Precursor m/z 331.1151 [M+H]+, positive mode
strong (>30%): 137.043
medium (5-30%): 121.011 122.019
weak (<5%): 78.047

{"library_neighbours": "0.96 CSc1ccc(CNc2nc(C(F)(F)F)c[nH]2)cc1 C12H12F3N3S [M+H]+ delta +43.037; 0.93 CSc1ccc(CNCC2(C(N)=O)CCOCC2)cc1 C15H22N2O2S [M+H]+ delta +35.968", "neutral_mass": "330.1072", "formula": "C14H22N2O3S2", "smiles": "N(CCS(=O)(=O)N1CCOCC1)Cc1ccc(SC)cc1", "instrument": "Bruker timsTOF Pro 2", "collision_energy": "stepped 20/40/60 eV", "ccs": "258.2"}
